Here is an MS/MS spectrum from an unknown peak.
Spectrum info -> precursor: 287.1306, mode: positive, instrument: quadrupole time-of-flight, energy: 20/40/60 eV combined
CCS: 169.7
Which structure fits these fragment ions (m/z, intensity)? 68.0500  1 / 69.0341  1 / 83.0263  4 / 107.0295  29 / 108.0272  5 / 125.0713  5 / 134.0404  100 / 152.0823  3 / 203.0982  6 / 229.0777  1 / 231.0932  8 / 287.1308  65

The [M+H]+ assignment implies a neutral mass of 287.1306 - 1.0073 = 286.1233 Da.
Searched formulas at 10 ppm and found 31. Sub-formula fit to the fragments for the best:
C15H15FN4O +1.2 ppm, 94%
C12H16F2N4O2 -2.8 ppm, 84%
C13H20FN2O2P -4.6 ppm, 85%
C8H12F2N10 +6.6 ppm, 83%
Most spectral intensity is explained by C15H15FN4O; it sits at +1.2 ppm with RDBE 10.
Main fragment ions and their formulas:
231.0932 C13H12FN2O+, loss of C2H4N2
203.0982 C12H12FN2+, loss of C3H4N2O
134.0404 C8H5FN+, loss of C7H11N3O
125.0713 C6H9N2O+, loss of C9H7FN2
107.0295 C7H4F+, loss of C8H12N4O
Substructures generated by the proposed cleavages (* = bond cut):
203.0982 *C1CCN(Cc2cc(C#N)ccc2F)C1
134.0404 *Cc1cc(C#N)ccc1F
107.0295 *Cc1cc(*)ccc1F
Record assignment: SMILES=Cc1noc(C2CCN(Cc3cc(C#N)ccc3F)C2)n1; formula=C15H15FN4O
